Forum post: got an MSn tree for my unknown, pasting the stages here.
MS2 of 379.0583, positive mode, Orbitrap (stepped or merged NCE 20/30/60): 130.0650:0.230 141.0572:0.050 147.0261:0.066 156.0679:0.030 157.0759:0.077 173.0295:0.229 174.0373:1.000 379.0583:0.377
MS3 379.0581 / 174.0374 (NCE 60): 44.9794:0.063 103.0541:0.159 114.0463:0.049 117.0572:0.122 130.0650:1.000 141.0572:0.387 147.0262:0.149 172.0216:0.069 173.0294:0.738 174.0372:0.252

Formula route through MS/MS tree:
C17H16FN2O3S2+, minus C7H8FNO3S gives C10H8NS+
Which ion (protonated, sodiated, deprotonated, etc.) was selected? [M+H]+. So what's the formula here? C17H15FN2O3S2. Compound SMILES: COc1ccc(F)cc1S(=O)(=O)NCc1cccnc1-c1ccsc1.
